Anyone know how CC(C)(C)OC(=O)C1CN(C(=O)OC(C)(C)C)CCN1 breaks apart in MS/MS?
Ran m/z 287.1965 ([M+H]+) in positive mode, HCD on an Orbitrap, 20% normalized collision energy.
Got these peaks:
add_peak(85.0757, 0.07) <C4H9N2+>
add_peak(129.0656, 0.05) <C5H9N2O2+>
add_peak(131.0812, 0.53) <C5H11N2O2+>
add_peak(175.0714, 1.00) <C6H11N2O4+>
